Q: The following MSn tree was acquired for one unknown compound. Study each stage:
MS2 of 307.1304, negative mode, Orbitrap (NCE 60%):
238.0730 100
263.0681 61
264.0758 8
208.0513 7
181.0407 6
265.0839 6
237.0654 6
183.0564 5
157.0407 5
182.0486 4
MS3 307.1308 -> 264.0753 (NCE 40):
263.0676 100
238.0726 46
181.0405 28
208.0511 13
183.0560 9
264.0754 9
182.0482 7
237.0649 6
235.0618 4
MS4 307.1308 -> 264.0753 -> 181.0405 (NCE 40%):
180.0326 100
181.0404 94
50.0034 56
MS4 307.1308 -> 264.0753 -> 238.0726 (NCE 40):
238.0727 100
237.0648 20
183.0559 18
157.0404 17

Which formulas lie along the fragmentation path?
C16H15N6O- -(C3H7)-> C13H8N6O- -(CN)-> C12H8N5O-
Adduct: [M-H]-
Formula: C16H16N6O
Class: Indoles and derivatives / Hydroxyindoles
Smiles: CC(C)n1nc(-c2cc3cc(O)ccc3[nH]2)c2c(N)ncnc21
